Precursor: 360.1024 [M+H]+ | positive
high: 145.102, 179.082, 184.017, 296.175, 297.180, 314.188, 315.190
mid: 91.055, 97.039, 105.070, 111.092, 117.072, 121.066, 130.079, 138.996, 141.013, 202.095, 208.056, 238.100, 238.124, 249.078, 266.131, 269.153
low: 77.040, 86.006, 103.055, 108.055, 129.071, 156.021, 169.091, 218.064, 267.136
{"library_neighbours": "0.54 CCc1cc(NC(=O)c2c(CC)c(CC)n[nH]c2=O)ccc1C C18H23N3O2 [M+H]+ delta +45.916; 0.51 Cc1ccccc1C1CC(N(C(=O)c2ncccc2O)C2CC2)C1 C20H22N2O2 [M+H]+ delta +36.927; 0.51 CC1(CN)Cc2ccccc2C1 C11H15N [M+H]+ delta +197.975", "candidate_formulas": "C15H11F2N7O2 (+2.5 ppm), C17H17N3O4S (+3.2 ppm), C11H18N7O3PS (+6.1 ppm), C16H16F3NO5 (-8.2 ppm), C11H22FN3O5S2 (-9.4 ppm); 104 CHNOPSFCl formulas within 10 ppm", "formula": "C17H17N3O4S", "fragments": "141.013 C5H5N2OS+; 138.996 C5H3N2OS+; 121.066 C8H9O+; 105.070 C8H9+; 91.055 C7H7+", "groups": "amide; methoxy; benzene ring; thiophene", "smiles": "COc1ccccc1CN(C)C(=O)Cn1nc(-c2cccs2)oc1=O", "instrument": "Bruker timsTOF Pro 2", "collision_energy": "stepped 20/40/60 eV", "ccs": "191.8"}
